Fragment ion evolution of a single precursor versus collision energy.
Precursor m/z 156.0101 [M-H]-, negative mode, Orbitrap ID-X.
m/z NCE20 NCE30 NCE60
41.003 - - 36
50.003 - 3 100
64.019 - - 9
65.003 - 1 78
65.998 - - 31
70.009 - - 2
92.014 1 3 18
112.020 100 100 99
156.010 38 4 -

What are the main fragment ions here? 112.020 C5H3FNO-; 92.014 C5H2NO-. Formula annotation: C6H4FNO3. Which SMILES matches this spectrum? O=C(O)c1c[nH]cc(F)c1=O.
